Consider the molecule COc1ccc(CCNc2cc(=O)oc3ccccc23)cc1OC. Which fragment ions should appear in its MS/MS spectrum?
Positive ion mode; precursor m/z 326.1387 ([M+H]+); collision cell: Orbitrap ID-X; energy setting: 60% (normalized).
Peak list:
dominant: 105.070,150.067,165.091. intermediate: 79.054,91.054,103.054,107.049,118.041,119.049,120.057,121.065,133.065,134.073,135.044,135.080,174.055.
